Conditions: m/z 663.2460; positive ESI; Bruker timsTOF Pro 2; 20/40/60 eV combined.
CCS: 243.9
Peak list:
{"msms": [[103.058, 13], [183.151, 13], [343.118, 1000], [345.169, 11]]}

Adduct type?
[2M+Na]+
Monoisotopic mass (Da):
320.1285
What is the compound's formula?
C15H17FN4O3
Formula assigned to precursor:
C30H34F2N8NaO6+
Putative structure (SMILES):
N1(C(=O)c2ccc(F)c(OC)c2)CCC(O)(Cn2ccnn2)C1
